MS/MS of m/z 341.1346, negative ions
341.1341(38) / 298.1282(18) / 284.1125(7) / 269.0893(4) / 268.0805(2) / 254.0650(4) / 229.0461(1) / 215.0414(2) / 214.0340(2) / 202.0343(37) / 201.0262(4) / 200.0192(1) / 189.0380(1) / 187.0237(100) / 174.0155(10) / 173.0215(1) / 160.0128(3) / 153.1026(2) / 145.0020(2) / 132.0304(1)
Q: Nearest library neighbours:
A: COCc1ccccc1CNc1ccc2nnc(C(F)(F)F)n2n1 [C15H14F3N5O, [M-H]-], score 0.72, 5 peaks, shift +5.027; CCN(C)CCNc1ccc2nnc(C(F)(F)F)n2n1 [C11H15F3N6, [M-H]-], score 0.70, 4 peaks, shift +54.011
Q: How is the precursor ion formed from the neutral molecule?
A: [M-H]-
Q: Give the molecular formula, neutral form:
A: C14H17F3N6O
Q: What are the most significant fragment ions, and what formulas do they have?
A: 298.1282 C13H15F3N5-; 284.1125 C12H13F3N5-; 254.0650 C10H7F3N5-; 202.0343 C6H3F3N5-; 187.0237 C6H2F3N4-
Q: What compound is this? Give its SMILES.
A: CCC1(CC)CNC(=O)C1Nc1cc(C(F)(F)F)nc2ncnn12
Q: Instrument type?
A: Bruker timsTOF Pro 2
Q: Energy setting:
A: 40 eV
Q: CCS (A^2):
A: 177.2
